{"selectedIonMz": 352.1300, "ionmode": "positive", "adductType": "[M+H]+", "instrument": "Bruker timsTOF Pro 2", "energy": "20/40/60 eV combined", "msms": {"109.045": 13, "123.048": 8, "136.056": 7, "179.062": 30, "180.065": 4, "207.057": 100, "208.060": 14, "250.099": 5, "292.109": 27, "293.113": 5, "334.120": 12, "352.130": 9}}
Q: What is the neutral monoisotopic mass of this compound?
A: 351.1230
Q: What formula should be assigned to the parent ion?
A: C16H19FN3O5+
Q: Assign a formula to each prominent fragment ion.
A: 292.109 C14H15FN3O3+; 207.057 C10H8FN2O2+; 179.062 C9H8FN2O+
Q: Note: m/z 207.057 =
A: C10H8FN2O2+
Q: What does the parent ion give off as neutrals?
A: C2H4O2 (acetic acid) to 292.109
Q: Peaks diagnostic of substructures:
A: 109.045 = fluorobenzyl
Q: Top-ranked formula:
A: C16H18FN3O5
Q: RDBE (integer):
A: 9
Q: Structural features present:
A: carboxylic acid, amide, urea, benzene ring, morpholine, aryl fluoride
Q: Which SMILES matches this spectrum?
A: O=C(O)CC1COCCN1C(=O)c1cc(N2CCNC2=O)ccc1F
Q: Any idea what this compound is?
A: 2-{4-[2-fluoro-5-(2-oxoimidazolidin-1-yl)benzoyl]morpholin-3-yl}acetic acid
